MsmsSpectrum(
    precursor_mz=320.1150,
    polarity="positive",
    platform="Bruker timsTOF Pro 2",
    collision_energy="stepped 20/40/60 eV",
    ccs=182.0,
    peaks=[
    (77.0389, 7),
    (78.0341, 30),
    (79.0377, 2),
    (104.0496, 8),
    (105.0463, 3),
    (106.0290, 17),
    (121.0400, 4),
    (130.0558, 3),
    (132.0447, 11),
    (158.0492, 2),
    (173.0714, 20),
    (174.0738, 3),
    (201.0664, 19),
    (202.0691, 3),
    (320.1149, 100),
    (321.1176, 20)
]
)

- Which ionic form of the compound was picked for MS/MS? [M+H]+
- Neutral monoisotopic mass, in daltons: 319.1069
- Top-ranked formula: C17H13N5O2
- What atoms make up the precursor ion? C17H14N5O2+
- Enter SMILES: Cc1noc2nc(C3CC3)cc(-c3nc(-c4ccccn4)no3)c12
- Name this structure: 2-(5-{6-cyclopropyl-3-methyl-[1,2]oxazolo[5,4-b]pyridin-4-yl}-1,2,4-oxadiazol-3-yl)pyridine
